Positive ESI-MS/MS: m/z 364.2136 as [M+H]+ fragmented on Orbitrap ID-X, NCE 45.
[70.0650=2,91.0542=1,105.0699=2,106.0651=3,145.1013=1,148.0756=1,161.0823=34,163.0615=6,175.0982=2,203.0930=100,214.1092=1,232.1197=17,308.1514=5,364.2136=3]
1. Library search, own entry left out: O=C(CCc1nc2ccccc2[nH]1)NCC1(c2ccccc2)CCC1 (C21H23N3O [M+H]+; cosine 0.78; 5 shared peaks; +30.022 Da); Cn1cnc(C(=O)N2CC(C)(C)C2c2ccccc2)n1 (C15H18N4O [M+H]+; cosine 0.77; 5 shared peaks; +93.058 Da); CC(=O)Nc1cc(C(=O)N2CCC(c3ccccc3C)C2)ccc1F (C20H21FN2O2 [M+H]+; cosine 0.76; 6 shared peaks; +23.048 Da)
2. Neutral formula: C21H25N5O
3. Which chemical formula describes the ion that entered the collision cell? C21H26N5O+
4. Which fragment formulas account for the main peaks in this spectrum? 308.1514 C17H18N5O+; 232.1197 C11H14N5O+; 203.0930 C10H11N4O+; 161.0823 C8H9N4+
5. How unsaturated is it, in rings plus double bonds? 12
6. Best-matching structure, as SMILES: CC1(C)CN(C(=O)CCc2c(C)nc3ncnn3c2C)C1c1ccccc1
